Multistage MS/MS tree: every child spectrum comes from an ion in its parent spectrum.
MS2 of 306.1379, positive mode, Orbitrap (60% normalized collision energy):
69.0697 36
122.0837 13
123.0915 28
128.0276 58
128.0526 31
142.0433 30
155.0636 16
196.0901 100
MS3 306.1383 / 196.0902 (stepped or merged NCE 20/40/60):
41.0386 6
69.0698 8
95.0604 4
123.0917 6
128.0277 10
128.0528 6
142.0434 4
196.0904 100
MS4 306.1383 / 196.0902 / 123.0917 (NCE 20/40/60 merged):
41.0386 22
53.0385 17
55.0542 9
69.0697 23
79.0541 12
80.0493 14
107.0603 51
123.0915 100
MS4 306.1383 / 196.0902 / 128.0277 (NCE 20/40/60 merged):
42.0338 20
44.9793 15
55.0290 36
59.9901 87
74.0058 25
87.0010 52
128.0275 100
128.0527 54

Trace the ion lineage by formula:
C14H20N5OS+, minus C5H6N2O gives C9H14N3S+, minus C2H3NS gives C7H11N2+
C14H20N5OS+, minus C5H6N2O gives C9H14N3S+, minus C5H8 gives C4H6N3S+
adduct	[M+H]+
formula	C14H19N5OS
smiles	Cc1ccc(OCC2CCN(c3nc(C)ns3)CC2)nn1
